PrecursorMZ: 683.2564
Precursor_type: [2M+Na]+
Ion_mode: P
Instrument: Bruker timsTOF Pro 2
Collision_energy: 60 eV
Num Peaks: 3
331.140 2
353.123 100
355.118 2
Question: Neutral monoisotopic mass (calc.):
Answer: 330.1328
Question: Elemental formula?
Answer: C16H18N4O4
Question: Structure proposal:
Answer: c1cc2c(cc1C(=O)N(C)CC1OCCC1c1ncn[nH]1)OCO2
